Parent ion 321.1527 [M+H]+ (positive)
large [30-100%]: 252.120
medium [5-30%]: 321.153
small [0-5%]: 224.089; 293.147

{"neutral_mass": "320.1449", "formula": "C16H18F2N4O", "rdbe": "9", "smiles": "O=C(CCn1ccnn1)N1CCCC(c2cc(F)ccc2F)C1", "instrument": "Bruker timsTOF Pro 2", "collision_energy": "20 eV", "ccs": "171.6"}
